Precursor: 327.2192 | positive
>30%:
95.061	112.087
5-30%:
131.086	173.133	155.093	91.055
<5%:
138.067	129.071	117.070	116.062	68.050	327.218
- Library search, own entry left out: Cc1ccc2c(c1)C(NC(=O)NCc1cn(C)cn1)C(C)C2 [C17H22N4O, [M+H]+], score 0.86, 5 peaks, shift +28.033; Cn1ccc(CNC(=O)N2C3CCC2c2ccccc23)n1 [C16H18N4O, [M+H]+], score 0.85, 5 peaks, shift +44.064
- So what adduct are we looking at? [M+H]+
- Candidate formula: C19H26N4O
- Peak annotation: 173.133 C13H17+, 155.093 C6H11N4O+, 138.067 C6H8N3O+, 131.086 C10H11+, 112.087 C5H10N3+, 95.061 C5H7N2+, 91.055 C7H7+
- Are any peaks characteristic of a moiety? 91.055 = benzyl/tropylium
- Give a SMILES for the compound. Cn1cnc(CNC(=O)NC2CCCc3ccc(C(C)C)cc32)c1
- Name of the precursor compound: 3-[(1-methyl-1H-imidazol-4-yl)methyl]-1-[(1S)-7-(propan-2-yl)-1,2,3,4-tetrahydronaphthalen-1-yl]urea
- Instrument: Bruker timsTOF Pro 2
- CE: stepped 20/40/60 eV
- Collision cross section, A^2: 185.9
